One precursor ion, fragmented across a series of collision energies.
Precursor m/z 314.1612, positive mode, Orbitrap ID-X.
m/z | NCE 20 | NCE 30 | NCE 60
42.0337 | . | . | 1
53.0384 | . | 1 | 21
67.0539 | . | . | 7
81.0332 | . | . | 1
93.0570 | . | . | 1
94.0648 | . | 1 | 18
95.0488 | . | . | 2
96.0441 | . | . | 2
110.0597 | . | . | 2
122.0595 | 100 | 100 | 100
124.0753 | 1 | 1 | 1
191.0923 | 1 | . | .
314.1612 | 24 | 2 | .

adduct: [M+H]+
formula: C16H19N5O2
name: N-{1-[(6-METHOXYPYRIDIN-3-YL)METHYL]PYRROLIDIN-3-YL}PYRAZINE-2-CARBOXAMIDE
smiles: COc1ccc(CN2CCC(NC(=O)c3cnccn3)C2)cn1
